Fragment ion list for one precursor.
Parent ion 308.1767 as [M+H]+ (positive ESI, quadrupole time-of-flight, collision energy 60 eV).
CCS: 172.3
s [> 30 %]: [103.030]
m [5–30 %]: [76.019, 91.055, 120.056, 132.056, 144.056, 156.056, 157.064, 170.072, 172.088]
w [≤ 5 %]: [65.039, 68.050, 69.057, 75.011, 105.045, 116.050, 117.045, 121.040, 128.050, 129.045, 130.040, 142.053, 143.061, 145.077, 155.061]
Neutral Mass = 307.1685
Fragments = 170.072 C10H8N3+; 157.064 C11H9O+; 156.056 C9H6N3+; 144.056 C8H6N3+; 132.056 C7H6N3+; 103.030 C6H3N2+; 91.055 C7H7+; 76.019 C5H2N+
Diagnostic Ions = 91.055 = benzyl/tropylium
Formula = C19H21N3O
Name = 6-[3-(3-phenylpropoxy)pyrrolidin-1-yl]pyridine-3-carbonitrile
Smiles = N#Cc1ccc(N2CCC(OCCCc3ccccc3)C2)nc1
